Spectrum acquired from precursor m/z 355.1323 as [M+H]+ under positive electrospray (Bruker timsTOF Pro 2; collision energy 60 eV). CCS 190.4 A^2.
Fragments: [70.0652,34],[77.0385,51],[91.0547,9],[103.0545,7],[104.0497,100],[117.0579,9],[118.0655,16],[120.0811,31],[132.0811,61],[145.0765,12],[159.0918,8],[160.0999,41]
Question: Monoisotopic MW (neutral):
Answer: 354.1247
Question: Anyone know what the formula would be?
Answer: C19H19ClN4O
Question: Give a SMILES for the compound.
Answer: N#Cc1ccc(NC(=O)CN2CCN(c3ccccc3)CC2)cc1Cl
